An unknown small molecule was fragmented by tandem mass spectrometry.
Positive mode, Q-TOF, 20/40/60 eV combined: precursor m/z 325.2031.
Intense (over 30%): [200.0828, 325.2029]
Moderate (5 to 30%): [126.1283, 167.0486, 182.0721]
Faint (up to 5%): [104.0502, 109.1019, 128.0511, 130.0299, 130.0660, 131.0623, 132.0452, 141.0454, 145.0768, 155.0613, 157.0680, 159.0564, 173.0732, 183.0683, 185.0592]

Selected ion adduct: [M+H]+
Chemical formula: C19H24N4O
Functional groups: urea, benzene ring, pyrrolidine, pyrazole
Structural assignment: Cn1cc(NC(=O)N2CCC3(CCCC3)C2)c(-c2ccccc2)n1
